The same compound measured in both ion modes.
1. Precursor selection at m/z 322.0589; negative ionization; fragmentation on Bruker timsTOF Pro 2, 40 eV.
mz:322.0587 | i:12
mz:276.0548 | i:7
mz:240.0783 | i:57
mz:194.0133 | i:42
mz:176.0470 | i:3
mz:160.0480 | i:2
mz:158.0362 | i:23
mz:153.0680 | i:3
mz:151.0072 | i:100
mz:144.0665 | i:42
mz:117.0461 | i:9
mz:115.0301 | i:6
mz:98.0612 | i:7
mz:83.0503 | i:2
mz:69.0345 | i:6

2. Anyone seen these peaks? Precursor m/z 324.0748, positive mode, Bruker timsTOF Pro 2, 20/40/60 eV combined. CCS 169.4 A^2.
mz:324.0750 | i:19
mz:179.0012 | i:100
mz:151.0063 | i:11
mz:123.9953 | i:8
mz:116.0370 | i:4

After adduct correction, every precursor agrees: 323.0662 from 322.0589 as [M-H]-; 323.0675 from 324.0748 as [M+H]+.
formula	C14H14ClN3O4
fragments	from the [M+H]+ precursor, 179.0012 C8H4ClN2O+; 151.0063 C7H4ClN2+; 116.0370 C7H4N2+
smiles	c1ccn2ncc(C(=O)N3CCC(O)(C(=O)O)CC3)c2c1Cl
name	1-{4-chloropyrazolo[1,5-a]pyridine-3-carbonyl}-4-hydroxypiperidine-4-carboxylic acid
